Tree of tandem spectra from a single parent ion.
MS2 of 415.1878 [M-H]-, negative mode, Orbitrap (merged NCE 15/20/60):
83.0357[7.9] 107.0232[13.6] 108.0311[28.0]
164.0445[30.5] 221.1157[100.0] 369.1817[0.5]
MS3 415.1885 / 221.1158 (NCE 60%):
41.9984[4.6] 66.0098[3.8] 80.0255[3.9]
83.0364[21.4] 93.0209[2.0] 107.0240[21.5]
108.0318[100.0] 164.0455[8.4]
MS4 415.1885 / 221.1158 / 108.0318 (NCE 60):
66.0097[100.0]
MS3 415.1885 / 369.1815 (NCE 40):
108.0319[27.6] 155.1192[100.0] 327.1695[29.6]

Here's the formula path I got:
C23H23N6O2-, minus C14H10O gives C9H13N6O-, minus C6H11NO gives C3H2N5-
C23H23N6O2-, minus CH2O2 gives C22H21N6-
Question: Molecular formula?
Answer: C23H24N6O2
Question: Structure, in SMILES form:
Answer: CC(C)CC(NC(=O)Cc1ccc(-c2ccccc2)cc1)c1nc(-c2ncn[nH]2)no1
